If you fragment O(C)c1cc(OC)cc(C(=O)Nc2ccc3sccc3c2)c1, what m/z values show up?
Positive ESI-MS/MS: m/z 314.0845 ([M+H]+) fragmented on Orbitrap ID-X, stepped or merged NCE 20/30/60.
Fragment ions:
large:
122.0358 [C7H6O2+], 155.0699, 165.0546 [C9H9O3+], 314.0847 [C17H16NO3S+]
medium:
95.0487 [C6H7O+], 109.0644 [C7H9O+], 125.0593 [C7H9O2+], 139.0753 [C8H11O2+], 148.0213 [C8H6NS+]
small:
79.0538 [C6H7+], 94.0409 [C6H6O+], 124.0517 [C7H8O2+], 137.0595 [C8H9O2+], 176.0166 [C9H6NOS+]
